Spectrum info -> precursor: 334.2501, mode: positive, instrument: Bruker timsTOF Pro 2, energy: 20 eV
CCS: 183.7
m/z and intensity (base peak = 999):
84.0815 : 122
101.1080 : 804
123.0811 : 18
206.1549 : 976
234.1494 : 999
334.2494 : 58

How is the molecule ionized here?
[M+H]+
Precursor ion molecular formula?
C19H32N3O2+
Interpreted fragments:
234.1494 C14H20NO2+, 206.1549 C13H20NO+, 101.1080 C5H13N2+, 84.0815 C5H10N+
Formula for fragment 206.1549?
C13H20NO+
Molecular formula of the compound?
C19H31N3O2
Rings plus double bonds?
6
Propose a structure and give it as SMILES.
CN1CCN(C(=O)C2(NC(=O)C3CC3C3CCC3)CCCC2)CC1
